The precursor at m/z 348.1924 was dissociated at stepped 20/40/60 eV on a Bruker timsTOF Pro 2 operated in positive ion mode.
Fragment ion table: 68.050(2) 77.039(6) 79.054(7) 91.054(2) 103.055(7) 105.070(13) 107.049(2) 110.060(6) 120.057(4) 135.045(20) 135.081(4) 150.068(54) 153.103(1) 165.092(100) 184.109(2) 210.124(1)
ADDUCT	[M+H]+
NEUTRAL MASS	347.1845
PRECURSOR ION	C18H26N3O4+
FORMULA	C18H25N3O4
SMILES	COc1ccc(OC)c(C(C)NC(=O)N(C)Cc2c(C)noc2C)c1
NAME	1-[1-(2,5-dimethoxyphenyl)ethyl]-3-[(3,5-dimethyl-1,2-oxazol-4-yl)methyl]-3-methylurea
